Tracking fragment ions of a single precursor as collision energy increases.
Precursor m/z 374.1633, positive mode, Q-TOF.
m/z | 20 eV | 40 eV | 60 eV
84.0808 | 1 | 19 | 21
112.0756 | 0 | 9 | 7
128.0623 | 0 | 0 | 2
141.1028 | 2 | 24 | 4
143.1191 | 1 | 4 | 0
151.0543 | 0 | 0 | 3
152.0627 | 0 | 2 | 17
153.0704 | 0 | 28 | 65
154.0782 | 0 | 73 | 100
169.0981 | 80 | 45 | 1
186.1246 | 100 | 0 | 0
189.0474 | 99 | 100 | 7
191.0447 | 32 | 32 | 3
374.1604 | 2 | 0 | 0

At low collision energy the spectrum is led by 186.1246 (C8H16N3O2+); at high energy, 154.0782 (C12H10+) takes over.
Question: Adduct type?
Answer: [M+H]+
Question: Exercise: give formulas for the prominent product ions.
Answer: 189.0474 C12H10Cl+, 186.1246 C8H16N3O2+, 169.0981 C8H13N2O2+, 154.0782 C12H10+, 153.0704 C12H9+, 152.0627 C12H8+, 141.1028 C7H13N2O+, 84.0808 C5H10N+
Question: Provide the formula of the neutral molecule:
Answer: C20H24ClN3O2
Question: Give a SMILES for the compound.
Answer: CNC(=O)C1CCCN(C(=O)NC(C)c2ccc(Cl)c3ccccc23)C1
